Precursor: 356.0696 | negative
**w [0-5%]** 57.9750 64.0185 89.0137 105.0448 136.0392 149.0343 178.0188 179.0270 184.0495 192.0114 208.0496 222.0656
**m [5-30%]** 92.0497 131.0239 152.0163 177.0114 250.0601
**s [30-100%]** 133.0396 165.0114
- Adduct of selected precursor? [M-H]-
- Which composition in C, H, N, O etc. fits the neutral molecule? C17H15N3O4S
- Main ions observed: 179.0270 C8H7N2OS-; 177.0114 C8H5N2OS-; 165.0114 C7H5N2OS-; 152.0163 C7H6NOS-; 133.0396 C7H5N2O-; 131.0239 C7H3N2O-; 105.0448 C6H5N2-; 92.0497 C6H6N-
- Fragment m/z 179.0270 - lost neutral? C9H7NO3
- List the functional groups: ester; amide; methoxy; nitrile; thioether; benzene ring; pyridine
- Canonical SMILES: COC(=O)c1ccccc1NC(=O)CSc1[nH]c(=O)cc(C)c1C#N
- Proposed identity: methyl 2-({[(3-cyano-4-methyl-6-oxo-1,6-dihydro-2-pyridinyl)sulfanyl]acetyl}amino)benzoate
- Instrument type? Orbitrap ID-X
- CE: 60% (normalized)
